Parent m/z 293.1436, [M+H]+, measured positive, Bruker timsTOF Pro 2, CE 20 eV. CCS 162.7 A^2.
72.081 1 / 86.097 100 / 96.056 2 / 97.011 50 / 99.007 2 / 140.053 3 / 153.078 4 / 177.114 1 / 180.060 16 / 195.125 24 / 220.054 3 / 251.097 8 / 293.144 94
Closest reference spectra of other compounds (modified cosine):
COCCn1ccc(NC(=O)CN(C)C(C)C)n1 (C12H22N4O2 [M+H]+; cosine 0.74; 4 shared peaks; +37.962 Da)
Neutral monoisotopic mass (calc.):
292.1358
Candidate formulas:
C14H20N4OS (+1.9 ppm), C11H18F2N4O3 (+5.6 ppm), C16H21ClN2O (+7.1 ppm), C16H18F2N2O (-8.2 ppm); 24 CHNOPSFCl formulas within 10 ppm
Elemental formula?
C14H20N4OS
In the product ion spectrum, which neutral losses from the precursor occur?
C3H6 (propene) to 251.097
What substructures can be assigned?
amide; tertiary amine; thiophene; pyrazole
Structure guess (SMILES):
CC(C)N(C)CC(=O)Nc1ccnn1Cc1ccsc1
Which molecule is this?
2-[methyl(propan-2-yl)amino]-N-{1-[(thiophen-3-yl)methyl]-1H-pyrazol-5-yl}acetamide
